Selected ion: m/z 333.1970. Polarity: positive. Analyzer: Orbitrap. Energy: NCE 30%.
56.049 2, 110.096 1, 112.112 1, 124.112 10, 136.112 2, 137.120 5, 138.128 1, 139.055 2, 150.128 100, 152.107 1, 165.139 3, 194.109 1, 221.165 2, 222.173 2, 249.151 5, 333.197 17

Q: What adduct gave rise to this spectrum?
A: [M+H]+
Q: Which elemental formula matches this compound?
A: C19H25FN2O2
Q: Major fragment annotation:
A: 150.128 C10H16N+, 137.120 C9H15N+, 124.112 C8H14N+
Q: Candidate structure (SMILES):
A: CC(Oc1ccccc1F)C(=O)N1CC(N2CC3CCCC3C2)C1
